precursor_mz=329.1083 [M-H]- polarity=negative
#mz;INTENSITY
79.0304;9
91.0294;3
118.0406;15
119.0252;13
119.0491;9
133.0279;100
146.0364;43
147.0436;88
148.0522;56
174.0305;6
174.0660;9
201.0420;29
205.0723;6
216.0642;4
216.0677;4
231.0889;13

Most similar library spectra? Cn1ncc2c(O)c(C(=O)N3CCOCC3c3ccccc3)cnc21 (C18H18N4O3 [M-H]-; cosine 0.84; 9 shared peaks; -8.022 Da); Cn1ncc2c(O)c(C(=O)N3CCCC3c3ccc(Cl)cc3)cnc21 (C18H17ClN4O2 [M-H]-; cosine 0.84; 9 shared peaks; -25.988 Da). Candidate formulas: C8H20ClFN8OS (+0.7 ppm), C16H18N4O2S (+1.6 ppm), C12H18N4O7 (-6.0 ppm), C12H24ClFN2O3S (-7.4 ppm), C14H28Cl2O2S (-9.5 ppm); 66 CHNOPSFCl formulas within 10 ppm. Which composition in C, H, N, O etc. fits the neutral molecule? C16H18N4O2S. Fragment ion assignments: 231.0889 C11H11N4O2-, 148.0522 C7H6N3O-, 146.0364 C7H4N3O-, 119.0252 C6H3N2O-, 118.0406 C6H4N3-. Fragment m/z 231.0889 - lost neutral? C5H6S. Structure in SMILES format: CC(Cc1cccs1)N(C)C(=O)c1cnc2c(cnn2C)c1O. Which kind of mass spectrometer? Bruker timsTOF Pro 2. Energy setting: 60 eV. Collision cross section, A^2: 178.0.
